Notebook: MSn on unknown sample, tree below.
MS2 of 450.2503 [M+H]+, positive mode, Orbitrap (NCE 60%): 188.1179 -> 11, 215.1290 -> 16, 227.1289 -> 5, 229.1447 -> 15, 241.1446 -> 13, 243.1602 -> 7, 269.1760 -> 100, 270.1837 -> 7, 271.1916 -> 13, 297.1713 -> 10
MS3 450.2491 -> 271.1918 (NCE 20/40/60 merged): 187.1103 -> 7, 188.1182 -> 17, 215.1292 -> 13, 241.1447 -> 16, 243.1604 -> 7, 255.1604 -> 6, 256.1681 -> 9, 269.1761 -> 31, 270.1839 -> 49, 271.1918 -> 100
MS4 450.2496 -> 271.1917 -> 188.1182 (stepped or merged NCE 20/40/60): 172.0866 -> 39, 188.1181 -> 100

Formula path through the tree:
C25H32N5O3+ -(C9H9NO3)-> C16H23N4+ -(C5H9N)-> C11H14N3+
Question: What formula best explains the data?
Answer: C25H31N5O3
Question: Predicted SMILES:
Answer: CCc1nc2cc(N3CCCC(C(=O)Nc4ccc(OC)cc4OC)C3)cnc2nc1CC
Question: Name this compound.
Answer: 1-{2,3-DIETHYLPYRIDO[2,3-B]PYRAZIN-7-YL}-N-(2,4-DIMETHOXYPHENYL)PIPERIDINE-3-CARBOXAMIDE
